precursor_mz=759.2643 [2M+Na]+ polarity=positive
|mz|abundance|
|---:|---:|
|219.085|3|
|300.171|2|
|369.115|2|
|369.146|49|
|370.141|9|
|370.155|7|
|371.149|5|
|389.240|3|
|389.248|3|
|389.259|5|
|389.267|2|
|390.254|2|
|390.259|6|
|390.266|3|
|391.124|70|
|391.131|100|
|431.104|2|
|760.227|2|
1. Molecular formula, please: C20H20N2O5
2. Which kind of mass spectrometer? Bruker timsTOF Pro 2
3. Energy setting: 20 eV
4. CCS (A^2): 270.1
